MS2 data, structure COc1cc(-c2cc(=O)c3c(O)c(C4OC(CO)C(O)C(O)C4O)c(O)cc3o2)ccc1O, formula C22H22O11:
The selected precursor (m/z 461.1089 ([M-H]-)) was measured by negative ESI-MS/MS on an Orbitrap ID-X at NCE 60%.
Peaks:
{"peakList": [[284.032,27],[297.040,118],[298.047,1000],[309.040,47],[310.047,30],[311.055,24],[312.063,22],[313.071,52],[341.066,93],[353.066,26]]}
